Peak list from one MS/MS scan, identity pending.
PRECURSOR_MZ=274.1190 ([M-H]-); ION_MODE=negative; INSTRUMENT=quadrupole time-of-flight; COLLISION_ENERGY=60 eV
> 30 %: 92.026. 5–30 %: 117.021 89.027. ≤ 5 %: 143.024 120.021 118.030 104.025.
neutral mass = 275.1270
formula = C14H17N3O3
smiles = n1onc(CC)c1NC(=O)c1ccc(OC(C)C)cc1
